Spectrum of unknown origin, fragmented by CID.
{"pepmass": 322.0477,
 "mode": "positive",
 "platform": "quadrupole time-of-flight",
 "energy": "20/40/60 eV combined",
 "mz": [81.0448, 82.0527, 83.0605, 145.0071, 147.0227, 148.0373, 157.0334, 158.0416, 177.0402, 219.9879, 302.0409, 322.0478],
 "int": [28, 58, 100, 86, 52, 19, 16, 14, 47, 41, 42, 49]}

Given [M+H]+, one obtains M = 322.0477 - 1.0073 = 321.0404 Da.
Formula: C11H10F3N3O3S, +2.9 ppm, RDBE 7 (one of 84 candidates at 10 ppm).
Explained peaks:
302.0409 C11H10F2N3O3S+, loss of hydrogen fluoride (FH)
219.9879 C7H4F2NO3S+, loss of C4H7FN2
147.0227 C4H7N2O2S+, loss of C7H4F3NO
145.0071 C4H5N2O2S+, loss of C7H6F3NO
83.0605 C4H7N2+, loss of C7H4F3NO3S
82.0527 C4H6N2+, loss of C7H5F3NO3S
81.0448 C4H5N2+, loss of C7H6F3NO3S
Bond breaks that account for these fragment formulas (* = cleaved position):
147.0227 *S(=O)(=O)c1cn[nH]c1C
145.0071 *S(=O)(=O)c1cn[nH]c1C
83.0605 *c1cn[nH]c1C
82.0527 *c1cn[nH]c1C
Final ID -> Cc1[nH]ncc1S(=O)(=O)Nc1cc(C(F)(F)F)ccc1O | C11H10F3N3O3S
